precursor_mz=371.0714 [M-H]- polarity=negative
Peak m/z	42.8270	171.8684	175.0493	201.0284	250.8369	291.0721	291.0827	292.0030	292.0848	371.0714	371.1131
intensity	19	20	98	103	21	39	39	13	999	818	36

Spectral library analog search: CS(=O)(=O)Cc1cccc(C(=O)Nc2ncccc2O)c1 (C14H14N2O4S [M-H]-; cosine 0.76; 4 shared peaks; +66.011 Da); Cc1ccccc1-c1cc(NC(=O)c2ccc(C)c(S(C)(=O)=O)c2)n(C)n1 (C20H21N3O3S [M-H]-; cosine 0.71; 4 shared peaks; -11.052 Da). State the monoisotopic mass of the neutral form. 372.0780. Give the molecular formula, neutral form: C18H16N2O5S. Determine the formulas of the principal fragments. 292.0848 C17H12N2O3-. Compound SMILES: CN1C(=O)c2ccc(NC(=O)c3cccc(CS(C)(=O)=O)c3)cc2C1=O. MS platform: Bruker timsTOF Pro 2. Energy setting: stepped 20/40/60 eV. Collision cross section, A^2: 193.6.
